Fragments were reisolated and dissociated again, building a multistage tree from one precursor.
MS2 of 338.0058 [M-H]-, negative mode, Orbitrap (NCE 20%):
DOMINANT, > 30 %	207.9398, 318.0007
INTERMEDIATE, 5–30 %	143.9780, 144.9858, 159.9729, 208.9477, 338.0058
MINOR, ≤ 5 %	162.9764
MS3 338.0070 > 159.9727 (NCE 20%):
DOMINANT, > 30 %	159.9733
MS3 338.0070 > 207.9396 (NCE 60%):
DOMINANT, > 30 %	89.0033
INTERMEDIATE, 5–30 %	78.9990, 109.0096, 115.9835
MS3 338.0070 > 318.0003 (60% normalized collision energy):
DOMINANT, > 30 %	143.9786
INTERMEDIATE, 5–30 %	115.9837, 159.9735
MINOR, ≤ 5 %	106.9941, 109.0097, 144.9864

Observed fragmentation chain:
C12H11ClF2NO4S- -(FH)-> C12H10ClFNO4S-
1. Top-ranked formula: C12H12ClF2NO4S
2. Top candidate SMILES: O=C(NS(=O)(=O)c1c(Cl)ccc(F)c1F)C1CCCCO1
